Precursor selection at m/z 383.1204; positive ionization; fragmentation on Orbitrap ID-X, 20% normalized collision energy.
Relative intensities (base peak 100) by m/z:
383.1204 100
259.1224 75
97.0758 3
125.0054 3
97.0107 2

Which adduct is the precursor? [M+H]+. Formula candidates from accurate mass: C16H22N4O3S2 (-0.5 ppm), C19H18F4N2S (+1.2 ppm), C16H19F5N2OS (-1.8 ppm); 76 CHNOPSFCl formulas within 5 ppm. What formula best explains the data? C16H22N4O3S2. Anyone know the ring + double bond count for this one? 8. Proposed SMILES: Cc1nc(S(=O)(=O)N2CCCN(C(=O)Cc3cccs3)CC2)cn1C.
